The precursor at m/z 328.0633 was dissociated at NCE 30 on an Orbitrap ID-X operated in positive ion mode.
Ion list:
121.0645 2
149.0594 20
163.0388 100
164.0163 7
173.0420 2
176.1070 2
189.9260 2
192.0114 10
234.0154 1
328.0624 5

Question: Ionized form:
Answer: [M+H]+
Question: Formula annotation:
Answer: C17H13NO4S
Question: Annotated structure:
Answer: O=C(CSc1nc2ccccc2o1)c1ccc2c(c1)OCCO2
